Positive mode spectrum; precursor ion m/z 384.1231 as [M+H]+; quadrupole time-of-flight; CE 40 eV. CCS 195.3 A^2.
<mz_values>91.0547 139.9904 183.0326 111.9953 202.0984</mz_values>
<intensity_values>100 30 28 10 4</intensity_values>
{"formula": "C19H18ClN5O2", "groups": "amide; benzene ring; pyridine; morpholine; aryl chloride", "smiles": "n1c(C2COCCN2C(=O)c2cncc(Cl)c2)ncn1Cc1ccccc1"}
